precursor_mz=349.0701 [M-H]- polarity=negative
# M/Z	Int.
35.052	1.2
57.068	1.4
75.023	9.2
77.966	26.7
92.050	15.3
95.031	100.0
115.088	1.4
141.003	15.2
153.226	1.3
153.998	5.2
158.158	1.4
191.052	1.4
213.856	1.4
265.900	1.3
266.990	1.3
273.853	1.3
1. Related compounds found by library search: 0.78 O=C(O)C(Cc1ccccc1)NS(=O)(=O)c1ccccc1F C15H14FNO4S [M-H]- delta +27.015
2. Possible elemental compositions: C13H19FN2O4S2 (+1.0 ppm), C14H19ClO8 (+1.5 ppm), C8H11F5N6O4 (+3.4 ppm), C8H15Cl2F3N8 (+7.1 ppm), C11H23ClO8S (-8.1 ppm); 125 CHNOPSFCl formulas within 10 ppm
3. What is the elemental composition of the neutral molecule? C13H19FN2O4S2
4. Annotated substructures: sulfonamide; benzene ring; piperidine; aryl fluoride
5. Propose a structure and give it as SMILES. CS(=O)(=O)NCC1CCCCN1S(=O)(=O)c1ccccc1F
6. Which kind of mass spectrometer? Bruker timsTOF Pro 2
7. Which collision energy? 60 eV
8. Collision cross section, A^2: 182.1
